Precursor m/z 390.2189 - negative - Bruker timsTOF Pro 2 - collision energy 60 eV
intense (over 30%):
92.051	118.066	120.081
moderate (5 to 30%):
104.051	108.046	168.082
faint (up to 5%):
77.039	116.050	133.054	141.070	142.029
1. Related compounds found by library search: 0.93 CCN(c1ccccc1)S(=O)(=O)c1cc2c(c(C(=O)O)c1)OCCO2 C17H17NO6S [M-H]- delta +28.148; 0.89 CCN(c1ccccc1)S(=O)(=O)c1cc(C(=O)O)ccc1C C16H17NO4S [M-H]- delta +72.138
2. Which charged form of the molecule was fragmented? [M-H]-
3. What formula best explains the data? C24H29N3O2
4. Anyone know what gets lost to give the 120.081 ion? C16H18N2O2
5. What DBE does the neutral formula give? 12
6. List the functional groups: amide, primary amine, benzene ring
7. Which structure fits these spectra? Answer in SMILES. CCN(C(=O)Cc1ccc(NC(=O)C2(N)CC3(CCC3)C2)cc1)c1ccccc1
